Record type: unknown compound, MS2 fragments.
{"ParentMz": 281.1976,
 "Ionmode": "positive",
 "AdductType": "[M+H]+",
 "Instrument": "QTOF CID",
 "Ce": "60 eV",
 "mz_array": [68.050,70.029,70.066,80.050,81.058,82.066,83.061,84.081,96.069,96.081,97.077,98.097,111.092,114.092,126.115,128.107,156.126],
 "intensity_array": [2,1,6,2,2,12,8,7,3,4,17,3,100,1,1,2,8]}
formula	C14H24N4O2
smiles	COCCN1CCN(Cc2nnc(C3CC3)o2)CC1C
